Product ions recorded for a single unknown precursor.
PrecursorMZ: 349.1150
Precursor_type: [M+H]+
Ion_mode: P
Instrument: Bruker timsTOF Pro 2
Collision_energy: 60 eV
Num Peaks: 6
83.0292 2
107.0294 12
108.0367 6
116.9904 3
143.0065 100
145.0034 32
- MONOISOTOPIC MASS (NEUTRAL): 348.1075
- Determine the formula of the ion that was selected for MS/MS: C15H23ClFN2O2S+
- Which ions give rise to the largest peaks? 143.0065 C7H5ClF+, 108.0367 C7H5F+, 107.0294 C7H4F+
- What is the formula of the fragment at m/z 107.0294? C7H4F+
- Precursor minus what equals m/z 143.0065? C8H18N2O2S
- Predicted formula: C15H22ClFN2O2S
- Unsaturation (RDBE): 5
- Contained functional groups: tertiary amine; sulfonamide; benzene ring; piperidine; aryl fluoride; aryl chloride
- Structure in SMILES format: CCCS(=O)(=O)NC1CCN(Cc2cccc(Cl)c2F)CC1
